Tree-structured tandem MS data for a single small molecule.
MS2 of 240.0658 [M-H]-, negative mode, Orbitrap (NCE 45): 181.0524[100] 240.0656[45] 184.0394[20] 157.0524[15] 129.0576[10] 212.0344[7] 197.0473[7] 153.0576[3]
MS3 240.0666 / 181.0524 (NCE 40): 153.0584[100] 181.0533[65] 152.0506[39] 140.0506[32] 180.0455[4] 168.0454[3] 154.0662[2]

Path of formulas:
C14H10NO3-, minus C2H3O2 gives C12H7NO-
Which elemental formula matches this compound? C14H11NO3. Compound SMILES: COC(=O)c1cc(O)c2[nH]c3ccccc3c2c1. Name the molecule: Clausine E.
